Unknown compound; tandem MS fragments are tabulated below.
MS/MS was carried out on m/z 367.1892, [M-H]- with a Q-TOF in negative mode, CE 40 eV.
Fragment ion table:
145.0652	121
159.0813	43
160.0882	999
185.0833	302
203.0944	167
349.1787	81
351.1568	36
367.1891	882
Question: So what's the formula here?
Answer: C19H24N6O2
Question: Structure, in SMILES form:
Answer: C1(Cn2cccn2)CC(O)C(NC(=O)c2ccc3[nH]c(N(C)C)nc3c2)C1
